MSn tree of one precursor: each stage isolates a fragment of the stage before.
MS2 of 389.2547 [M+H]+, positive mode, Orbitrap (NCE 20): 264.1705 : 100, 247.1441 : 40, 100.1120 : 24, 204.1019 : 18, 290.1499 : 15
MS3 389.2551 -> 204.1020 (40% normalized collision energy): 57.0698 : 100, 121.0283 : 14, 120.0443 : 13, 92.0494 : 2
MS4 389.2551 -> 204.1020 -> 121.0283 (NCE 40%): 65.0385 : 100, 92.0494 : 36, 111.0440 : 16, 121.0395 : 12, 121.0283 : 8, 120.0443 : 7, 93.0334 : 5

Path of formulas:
C21H33N4O3+ -(C9H19N3O)-> C12H14NO2+
Which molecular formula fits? C21H32N4O3
Propose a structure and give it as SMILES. CC(C)(C)C(=O)Nc1ccc(C(=O)NCCNC(=O)NC2CCCCC2)cc1
